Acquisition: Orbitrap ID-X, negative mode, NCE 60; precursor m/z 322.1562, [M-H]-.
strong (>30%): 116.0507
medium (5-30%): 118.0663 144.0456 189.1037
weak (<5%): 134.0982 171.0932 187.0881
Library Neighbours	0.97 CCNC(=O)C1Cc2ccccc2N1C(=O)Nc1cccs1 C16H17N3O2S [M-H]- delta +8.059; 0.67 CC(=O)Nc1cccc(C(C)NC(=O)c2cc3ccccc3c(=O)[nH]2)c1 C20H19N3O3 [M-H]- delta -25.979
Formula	C19H21N3O2
Smiles	CCNC(=O)C1Cc2ccccc2N1C(=O)NCc1ccccc1
